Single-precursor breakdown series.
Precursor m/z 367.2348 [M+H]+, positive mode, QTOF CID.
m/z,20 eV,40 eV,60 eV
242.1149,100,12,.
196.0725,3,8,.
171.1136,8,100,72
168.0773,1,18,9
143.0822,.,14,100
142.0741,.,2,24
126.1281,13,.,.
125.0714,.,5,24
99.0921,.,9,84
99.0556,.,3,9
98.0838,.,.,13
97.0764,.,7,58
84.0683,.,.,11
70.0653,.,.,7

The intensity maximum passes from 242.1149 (C10H16N3O4+) at low energy to 143.0822 (C6H11N2O2+) at high energy.
MS2 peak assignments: 242.1149 C10H16N3O4+, 171.1136 C8H15N2O2+, 168.0773 C7H10N3O2+, 143.0822 C6H11N2O2+, 142.0741 C6H10N2O2+, 126.1281 C8H16N+, 125.0714 C6H9N2O+, 99.0921 C5H11N2+. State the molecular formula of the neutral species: C18H30N4O4. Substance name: ethyl 4-[2-({[2-(cyclohex-1-en-1-yl)ethyl]carbamoyl}amino)-2-oxoethyl]piperazine-1-carboxylate. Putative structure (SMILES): CCOC(=O)N1CCN(CC(=O)NC(=O)NCCC2=CCCCC2)CC1.
